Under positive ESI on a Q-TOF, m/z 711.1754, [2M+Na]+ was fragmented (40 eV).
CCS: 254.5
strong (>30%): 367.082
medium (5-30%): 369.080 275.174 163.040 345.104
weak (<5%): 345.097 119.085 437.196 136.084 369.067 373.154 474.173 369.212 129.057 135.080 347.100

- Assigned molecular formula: C18H17ClN2O3
- Candidate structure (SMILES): CN1CCN(C(=O)c2cccc3c2OCCO3)c2cc(Cl)ccc21
- Record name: 6-chloro-4-(2,3-dihydro-1,4-benzodioxine-5-carbonyl)-1-methyl-1,2,3,4-tetrahydroquinoxaline
